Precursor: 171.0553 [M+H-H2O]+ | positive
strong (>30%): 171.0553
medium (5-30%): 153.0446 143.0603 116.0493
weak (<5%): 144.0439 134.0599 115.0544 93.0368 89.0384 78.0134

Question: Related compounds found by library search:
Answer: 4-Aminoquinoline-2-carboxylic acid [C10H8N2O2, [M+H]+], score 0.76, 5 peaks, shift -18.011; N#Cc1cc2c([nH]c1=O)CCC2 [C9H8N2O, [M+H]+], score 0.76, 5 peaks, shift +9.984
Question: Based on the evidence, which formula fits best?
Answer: C10H8N2O2
Question: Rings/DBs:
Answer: 8
Question: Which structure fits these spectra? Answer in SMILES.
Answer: OC(=O)c1ccccc1-c1cn[nH]c1
Question: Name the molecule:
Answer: 2-(1H-pyrazol-4-yl)benzoic acid
Question: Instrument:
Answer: Orbitrap ID-X
Question: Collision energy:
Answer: NCE 20
